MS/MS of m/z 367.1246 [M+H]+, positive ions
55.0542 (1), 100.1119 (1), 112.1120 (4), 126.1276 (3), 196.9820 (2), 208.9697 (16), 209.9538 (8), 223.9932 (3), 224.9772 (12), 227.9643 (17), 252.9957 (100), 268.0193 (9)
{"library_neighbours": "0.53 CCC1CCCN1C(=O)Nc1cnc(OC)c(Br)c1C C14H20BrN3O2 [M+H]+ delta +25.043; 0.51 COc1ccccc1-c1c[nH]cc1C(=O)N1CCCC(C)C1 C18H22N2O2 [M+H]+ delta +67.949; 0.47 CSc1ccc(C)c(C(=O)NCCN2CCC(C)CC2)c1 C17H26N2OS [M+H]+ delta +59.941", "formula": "C18H23ClN2O2S", "groups": "amide, methoxy, tertiary amine, benzene ring, piperidine, thiophene, aryl chloride", "smiles": "c1cc2c(OC)c(C(=O)NCCN3CCCCC3C)sc2cc1Cl", "instrument": "Orbitrap ID-X", "collision_energy": "NCE 60"}
